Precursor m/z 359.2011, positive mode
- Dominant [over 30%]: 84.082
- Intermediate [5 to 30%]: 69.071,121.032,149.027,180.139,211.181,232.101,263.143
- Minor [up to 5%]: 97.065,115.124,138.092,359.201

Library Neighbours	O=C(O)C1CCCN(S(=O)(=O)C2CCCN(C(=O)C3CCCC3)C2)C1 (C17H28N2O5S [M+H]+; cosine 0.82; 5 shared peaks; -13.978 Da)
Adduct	[M+H]+
Neutral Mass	358.1926
Candidate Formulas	C25H26O2 (+1.5 ppm), C17H30N2O4S (+3.3 ppm), C15H33ClFN2O2P (-3.9 ppm), C19H28F2O4 (-4.9 ppm), C10H27FN8O3S (+7.6 ppm); 51 CHNOPSFCl formulas within 10 ppm
Formula	C17H30N2O4S
Diagnostic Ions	84.082 = tetrahydropyridinium (piperidine type)
Smiles	CC1CC(C(=O)N2CCCC(N(C)C(=O)CCCS(C)(=O)=O)C2)C1
Instrument	Bruker timsTOF Pro 2
Collision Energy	40 eV
Ccs	180.1
